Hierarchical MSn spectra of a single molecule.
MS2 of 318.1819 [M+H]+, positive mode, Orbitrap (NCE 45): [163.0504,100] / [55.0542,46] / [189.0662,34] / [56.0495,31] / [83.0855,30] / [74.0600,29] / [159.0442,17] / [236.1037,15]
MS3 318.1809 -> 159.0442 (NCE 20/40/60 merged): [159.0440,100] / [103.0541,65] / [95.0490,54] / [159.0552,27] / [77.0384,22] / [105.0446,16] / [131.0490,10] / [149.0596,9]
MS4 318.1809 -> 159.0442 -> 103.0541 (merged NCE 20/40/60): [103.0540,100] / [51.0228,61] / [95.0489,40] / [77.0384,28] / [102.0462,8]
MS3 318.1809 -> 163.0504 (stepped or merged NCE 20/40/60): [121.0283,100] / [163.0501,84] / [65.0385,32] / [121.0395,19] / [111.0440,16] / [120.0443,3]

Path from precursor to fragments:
C17H24N3O3+ -(C7H17N3O)-> C10H7O2+ -(C2O2)-> C8H7+
C17H24N3O3+ -(C9H17NO)-> C8H7N2O2+
Molecular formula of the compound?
C17H23N3O3
Canonical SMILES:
OC(CNC1CCCCC1)COc1ccc(-c2nnco2)cc1
